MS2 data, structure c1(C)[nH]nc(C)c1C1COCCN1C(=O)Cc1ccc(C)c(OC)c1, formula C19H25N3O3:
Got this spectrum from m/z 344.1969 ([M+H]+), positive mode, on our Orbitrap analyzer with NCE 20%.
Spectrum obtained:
86.0600 601 C4H8NO+
97.0759 59 C5H9N2+
135.0806 46 C9H11O+
139.0867 30 C7H11N2O+
182.1289 32 C9H16N3O+
206.1178 999 C12H16NO2+
248.1283 150 C14H18NO3+
344.1968 610 C19H26N3O3+
